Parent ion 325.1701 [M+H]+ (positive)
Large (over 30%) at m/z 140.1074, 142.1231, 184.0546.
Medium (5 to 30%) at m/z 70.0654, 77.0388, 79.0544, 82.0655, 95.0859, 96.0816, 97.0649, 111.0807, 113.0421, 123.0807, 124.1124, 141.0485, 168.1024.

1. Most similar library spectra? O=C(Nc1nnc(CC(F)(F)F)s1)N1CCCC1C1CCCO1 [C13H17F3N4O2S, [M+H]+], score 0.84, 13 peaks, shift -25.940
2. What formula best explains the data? C15H24N4O2S
3. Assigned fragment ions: 184.0546 C7H10N3OS+, 142.1231 C8H16NO+, 141.0485 C6H9N2S+, 140.1074 C8H14NO+, 124.1124 C8H14N+, 123.0807 C8H11O+, 96.0816 C6H10N+, 79.0544 C6H7+
4. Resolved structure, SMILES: CC(C)c1nnc(CNC(=O)N2CCCC2C2CCCO2)s1
5. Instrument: Bruker timsTOF Pro 2
6. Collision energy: 40 eV
7. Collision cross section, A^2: 177.4
